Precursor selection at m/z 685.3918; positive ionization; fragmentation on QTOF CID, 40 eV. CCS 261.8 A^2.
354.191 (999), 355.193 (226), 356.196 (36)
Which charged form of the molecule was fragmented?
[2M+Na]+
MolecularFormula:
C17H25N5O2
Fragment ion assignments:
354.191 C17H25N5NaO2+
